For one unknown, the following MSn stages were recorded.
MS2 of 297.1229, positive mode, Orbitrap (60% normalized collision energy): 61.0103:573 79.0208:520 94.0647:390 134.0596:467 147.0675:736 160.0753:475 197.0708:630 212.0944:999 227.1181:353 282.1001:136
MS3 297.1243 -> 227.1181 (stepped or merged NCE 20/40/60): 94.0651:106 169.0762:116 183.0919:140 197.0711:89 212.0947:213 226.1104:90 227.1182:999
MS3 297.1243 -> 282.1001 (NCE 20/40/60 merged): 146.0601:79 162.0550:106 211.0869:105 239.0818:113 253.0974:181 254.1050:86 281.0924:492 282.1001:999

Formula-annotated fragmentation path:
C17H17N2O3+ -(CH3)-> C16H14N2O3+
{"adduct": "[M+H]+", "formula": "C17H16N2O3", "smiles": "COc1ccc(-c2c(-c3ccc(O)cc3O)n[nH]c2C)cc1"}
